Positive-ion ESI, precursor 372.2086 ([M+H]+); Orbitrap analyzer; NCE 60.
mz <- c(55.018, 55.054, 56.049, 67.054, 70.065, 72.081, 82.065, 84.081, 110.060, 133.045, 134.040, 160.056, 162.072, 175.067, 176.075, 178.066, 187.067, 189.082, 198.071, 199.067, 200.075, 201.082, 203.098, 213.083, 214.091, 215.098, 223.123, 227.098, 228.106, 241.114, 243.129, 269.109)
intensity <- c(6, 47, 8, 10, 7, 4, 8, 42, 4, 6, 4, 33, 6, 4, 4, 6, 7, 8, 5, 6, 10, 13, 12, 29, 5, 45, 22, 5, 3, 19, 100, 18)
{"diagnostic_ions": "84.081 = tetrahydropyridinium (piperidine type)", "formula": "C21H26FN3O2", "rdbe": "10", "smiles": "COCc1cc(N2CCCC(C(=O)NCC3CC3)C2)c2cc(F)ccc2n1"}
